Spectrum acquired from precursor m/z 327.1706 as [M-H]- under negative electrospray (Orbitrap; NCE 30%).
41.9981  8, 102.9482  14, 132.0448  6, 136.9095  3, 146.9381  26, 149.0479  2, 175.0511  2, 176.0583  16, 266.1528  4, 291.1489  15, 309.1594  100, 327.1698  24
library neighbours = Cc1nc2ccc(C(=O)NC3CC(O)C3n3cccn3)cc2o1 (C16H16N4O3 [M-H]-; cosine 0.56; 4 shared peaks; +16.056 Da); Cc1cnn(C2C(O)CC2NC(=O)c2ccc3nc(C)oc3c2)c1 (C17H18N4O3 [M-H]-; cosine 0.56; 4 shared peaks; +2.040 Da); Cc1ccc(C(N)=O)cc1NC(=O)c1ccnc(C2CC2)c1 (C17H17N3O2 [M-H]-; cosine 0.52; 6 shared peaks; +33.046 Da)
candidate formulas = C19H24N2O3 (-2.5 ppm), C12H29N2O6P (+4.7 ppm), C17H23F3N2O (+5.0 ppm); 19 CHNOPSFCl formulas within 5 ppm
formula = C19H24N2O3
smiles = CC(CCc1ccccc1)NCC(O)c1ccc(O)c(C(N)=O)c1
name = labetalol
